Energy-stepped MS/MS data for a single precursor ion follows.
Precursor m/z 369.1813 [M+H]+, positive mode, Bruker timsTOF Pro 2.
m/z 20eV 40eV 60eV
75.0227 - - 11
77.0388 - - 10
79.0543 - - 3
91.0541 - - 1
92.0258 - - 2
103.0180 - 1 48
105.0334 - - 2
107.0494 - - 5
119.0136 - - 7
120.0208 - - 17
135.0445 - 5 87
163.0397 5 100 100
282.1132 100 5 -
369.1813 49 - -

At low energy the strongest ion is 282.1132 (C17H16NO3+), but at high energy 163.0397 (C9H7O3+) outgrows it.
Molecular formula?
C21H24N2O4
2D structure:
c1cc(C(=O)OC)ccc1C(=O)NCc1ccc(CN2CCOCC2)cc1
